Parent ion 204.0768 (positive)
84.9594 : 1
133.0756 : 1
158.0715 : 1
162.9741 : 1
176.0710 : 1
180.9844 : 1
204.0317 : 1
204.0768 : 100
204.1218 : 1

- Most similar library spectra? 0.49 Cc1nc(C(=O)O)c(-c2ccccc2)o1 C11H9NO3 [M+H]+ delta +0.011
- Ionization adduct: [M+H]+
- Candidate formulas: C10H9N3O2 (+0.2 ppm), C7H13ClF3N (+3.3 ppm), C5H12F3N3S (-4.3 ppm); 4 CHNOPSFCl formulas within 5 ppm
- Best-fit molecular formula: C10H9N3O2
- Which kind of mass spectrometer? Orbitrap ID-X
- Collision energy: NCE 20
